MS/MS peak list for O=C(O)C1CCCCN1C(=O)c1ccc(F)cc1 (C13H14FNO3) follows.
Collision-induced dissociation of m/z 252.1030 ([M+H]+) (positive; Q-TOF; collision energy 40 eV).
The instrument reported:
74.0153 2 C6H2+
75.0224 6 C6H3+
84.0808 9 C5H10N+
95.0293 62 C6H4F+
123.0245 100 C7H4FO+
